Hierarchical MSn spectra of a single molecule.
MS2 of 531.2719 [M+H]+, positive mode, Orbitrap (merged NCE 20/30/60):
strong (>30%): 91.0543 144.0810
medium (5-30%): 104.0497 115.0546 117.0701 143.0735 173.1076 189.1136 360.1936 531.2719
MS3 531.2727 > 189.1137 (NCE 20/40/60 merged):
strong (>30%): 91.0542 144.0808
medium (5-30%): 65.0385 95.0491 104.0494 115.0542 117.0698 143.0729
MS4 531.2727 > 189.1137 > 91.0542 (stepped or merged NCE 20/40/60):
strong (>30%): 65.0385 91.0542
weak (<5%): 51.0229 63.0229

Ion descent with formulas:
C30H31N10+ -(C20H18N6)-> C10H13N4+ -(C3H6N4)-> C7H7+
Molecular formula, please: C30H30N10
Identify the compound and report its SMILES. c1ccc(Cn2cc(CN(Cc3cn(Cc4ccccc4)nn3)Cc3cn(Cc4ccccc4)nn3)nn2)cc1
